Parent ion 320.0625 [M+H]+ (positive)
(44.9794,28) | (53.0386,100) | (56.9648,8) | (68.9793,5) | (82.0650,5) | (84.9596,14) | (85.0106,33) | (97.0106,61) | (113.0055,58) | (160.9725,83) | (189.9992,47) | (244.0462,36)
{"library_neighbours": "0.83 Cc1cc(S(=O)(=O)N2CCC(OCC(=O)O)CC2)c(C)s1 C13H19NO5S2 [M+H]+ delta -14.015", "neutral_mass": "319.0548", "formula": "C12H17NO5S2", "smiles": "Cc1ccsc1S(=O)(=O)N1CCC(OCC(=O)O)CC1", "instrument": "Orbitrap ID-X, MSn scans merged into one pseudo-MS2", "collision_energy": "stepped or merged NCE 20/30/40/60"}
